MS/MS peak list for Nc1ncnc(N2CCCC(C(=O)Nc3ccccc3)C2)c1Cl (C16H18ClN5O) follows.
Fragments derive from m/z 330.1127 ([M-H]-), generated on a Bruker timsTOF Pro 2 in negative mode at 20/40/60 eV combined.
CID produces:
92.0511 / 39 <C6H6N->, 107.0369 / 3 <C4H3N4->, 169.0287 / 53 <C6H6ClN4->, 237.0546 / 35 <C10H10ClN4O->, 237.0615 / 9, 294.1378 / 9 <C16H16N5O->, 330.1128 / 100 <C16H17ClN5O->
Ion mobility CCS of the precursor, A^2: 179.8
